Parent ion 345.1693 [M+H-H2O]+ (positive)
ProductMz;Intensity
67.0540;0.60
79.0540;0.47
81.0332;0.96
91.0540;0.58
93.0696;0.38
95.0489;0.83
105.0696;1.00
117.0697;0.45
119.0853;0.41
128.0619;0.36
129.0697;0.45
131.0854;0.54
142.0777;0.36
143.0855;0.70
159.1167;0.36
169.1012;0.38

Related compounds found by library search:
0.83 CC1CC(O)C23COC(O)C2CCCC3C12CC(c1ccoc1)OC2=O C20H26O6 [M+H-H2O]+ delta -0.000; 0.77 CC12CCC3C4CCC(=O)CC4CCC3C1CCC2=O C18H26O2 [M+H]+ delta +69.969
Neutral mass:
362.1729
Assigned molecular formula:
C20H26O6
Based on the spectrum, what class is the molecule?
Lipids and lipid-like molecules > Prenol lipids > Terpene lactones
Notes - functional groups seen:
lactone, alcohol, furan
Which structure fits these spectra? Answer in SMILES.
CC1CC(O)C2(CO)C(CO)=CCCC2C12CC(c1ccoc1)OC2=O
In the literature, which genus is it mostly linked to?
Teucrium
Instrument:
Orbitrap ID-X
CE:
NCE 60
